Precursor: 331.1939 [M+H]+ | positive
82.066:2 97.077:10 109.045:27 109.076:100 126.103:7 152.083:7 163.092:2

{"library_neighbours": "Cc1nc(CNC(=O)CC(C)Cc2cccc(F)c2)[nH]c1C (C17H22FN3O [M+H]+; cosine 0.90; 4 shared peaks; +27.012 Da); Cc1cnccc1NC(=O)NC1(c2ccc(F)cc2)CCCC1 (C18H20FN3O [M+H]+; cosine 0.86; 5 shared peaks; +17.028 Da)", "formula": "C18H23FN4O", "precursor_ion": "C18H24FN4O+", "diagnostic_ions": "109.045 = fluorobenzyl", "groups": "urea, benzene ring, pyrazole, aryl fluoride", "name": "3-{[1-(4-fluorophenyl)cyclobutyl]methyl}-1-[2-(1-methyl-1H-pyrazol-5-yl)ethyl]urea", "smiles": "Cn1nccc1CCNC(=O)NCC1(c2ccc(F)cc2)CCC1", "instrument": "Bruker timsTOF Pro 2", "collision_energy": "40 eV", "ccs": "172.8"}
